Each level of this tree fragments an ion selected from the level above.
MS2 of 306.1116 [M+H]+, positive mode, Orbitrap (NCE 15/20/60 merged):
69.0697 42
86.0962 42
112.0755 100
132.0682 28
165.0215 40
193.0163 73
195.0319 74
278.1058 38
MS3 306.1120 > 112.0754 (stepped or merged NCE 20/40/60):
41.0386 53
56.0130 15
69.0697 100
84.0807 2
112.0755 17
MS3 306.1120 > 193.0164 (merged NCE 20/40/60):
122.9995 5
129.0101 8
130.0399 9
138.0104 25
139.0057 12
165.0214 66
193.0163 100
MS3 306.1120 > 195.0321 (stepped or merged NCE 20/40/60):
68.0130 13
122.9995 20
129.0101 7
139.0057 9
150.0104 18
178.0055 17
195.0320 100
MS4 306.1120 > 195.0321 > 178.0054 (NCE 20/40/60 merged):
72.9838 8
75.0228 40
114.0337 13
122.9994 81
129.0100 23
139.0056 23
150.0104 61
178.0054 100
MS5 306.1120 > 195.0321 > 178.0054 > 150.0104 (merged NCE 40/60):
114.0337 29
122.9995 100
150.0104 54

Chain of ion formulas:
C14H17ClN5O+ -(C8H7ClN4)-> C6H10NO+
What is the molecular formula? C14H16ClN5O. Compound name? 1-(3-chlorophenyl)-4-(1-piperidinylcarbonyl)-1H-1,2,3-triazol-5-ylamine. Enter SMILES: Nc1c(C(=O)N2CCCCC2)nnn1-c1cccc(Cl)c1.
